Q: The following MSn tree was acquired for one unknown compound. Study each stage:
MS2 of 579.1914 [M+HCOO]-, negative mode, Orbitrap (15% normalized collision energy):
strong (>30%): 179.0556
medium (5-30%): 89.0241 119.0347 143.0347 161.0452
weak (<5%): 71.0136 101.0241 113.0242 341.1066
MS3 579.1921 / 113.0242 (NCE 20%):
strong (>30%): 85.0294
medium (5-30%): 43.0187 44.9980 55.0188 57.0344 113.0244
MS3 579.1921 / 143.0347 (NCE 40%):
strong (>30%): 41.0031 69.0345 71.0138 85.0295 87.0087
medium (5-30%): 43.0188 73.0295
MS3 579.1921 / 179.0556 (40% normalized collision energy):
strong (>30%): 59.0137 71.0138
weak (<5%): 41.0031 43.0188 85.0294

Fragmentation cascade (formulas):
C24H35O16-, minus C19H30O13 gives C5H5O3-
C24H35O16-, minus C18H28O12 gives C6H7O4-
C24H35O16-, minus C18H24O10 gives C6H11O6-
Empirical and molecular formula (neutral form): C23H34O14
Which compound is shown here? Isosyringinoside
Putative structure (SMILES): COc1cc(C=CCOC2OC(CO)C(O)C(O)C2O)cc(OC)c1OC1OC(CO)C(O)C(O)C1O
